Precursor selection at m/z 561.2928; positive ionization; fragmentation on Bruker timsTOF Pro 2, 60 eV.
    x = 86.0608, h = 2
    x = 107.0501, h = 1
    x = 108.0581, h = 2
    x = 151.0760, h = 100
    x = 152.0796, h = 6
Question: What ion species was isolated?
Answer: [2M+H]+
Question: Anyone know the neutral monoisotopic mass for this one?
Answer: 280.1423
Question: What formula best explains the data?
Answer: C14H20N2O4
Question: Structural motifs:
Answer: amide, alcohol, methoxy, secondary amine, benzene ring, pyrrolidine
Question: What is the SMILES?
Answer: c1cc(CNC(=O)C2CC(O)CN2)cc(OC)c1OC
